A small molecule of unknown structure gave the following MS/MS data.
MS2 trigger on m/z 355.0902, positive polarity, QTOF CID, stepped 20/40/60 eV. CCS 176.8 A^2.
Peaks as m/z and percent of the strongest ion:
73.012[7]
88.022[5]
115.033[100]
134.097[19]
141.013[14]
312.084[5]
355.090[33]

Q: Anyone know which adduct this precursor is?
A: [M+H]+
Q: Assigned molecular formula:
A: C14H18N4O3S2
Q: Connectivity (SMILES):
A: N(C)(C)S(=O)(=O)c1ccc(CNC(=O)Nc2ncc(C)s2)cc1
